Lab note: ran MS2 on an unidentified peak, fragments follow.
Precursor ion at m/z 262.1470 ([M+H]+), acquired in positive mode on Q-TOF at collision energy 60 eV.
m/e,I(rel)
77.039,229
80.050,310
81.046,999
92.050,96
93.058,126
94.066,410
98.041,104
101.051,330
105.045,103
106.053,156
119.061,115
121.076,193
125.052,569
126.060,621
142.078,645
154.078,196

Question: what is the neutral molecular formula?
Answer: C13H16FN5
Question: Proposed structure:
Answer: Cc1nc(C)c(F)c(N2CCCC2c2ccn[nH]2)n1
